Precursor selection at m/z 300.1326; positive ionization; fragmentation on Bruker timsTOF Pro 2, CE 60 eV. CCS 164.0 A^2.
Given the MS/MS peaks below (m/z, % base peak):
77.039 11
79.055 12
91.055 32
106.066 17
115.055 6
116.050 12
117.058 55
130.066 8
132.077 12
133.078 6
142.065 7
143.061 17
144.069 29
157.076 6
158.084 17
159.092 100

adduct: [M+H]+
formula: C14H16F3N3O
smiles: Cc1cccc2nc(CNC(=O)CCC(F)(F)F)n(C)c12
